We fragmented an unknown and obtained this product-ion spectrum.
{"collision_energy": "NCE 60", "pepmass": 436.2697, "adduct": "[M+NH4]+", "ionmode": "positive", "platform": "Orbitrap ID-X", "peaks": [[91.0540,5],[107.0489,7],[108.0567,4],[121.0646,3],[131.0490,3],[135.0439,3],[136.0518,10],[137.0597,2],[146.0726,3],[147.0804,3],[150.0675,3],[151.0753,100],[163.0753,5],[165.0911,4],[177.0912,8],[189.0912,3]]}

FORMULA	C24H34O6
CLASS	Lignans, neolignans and related compounds > Dibenzylbutane lignans
SMILES	COCC(Cc1ccc(OC)c(OC)c1)C(COC)Cc1ccc(OC)c(OC)c1
NAME	Phyllanthin
MAIN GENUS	Phyllanthus
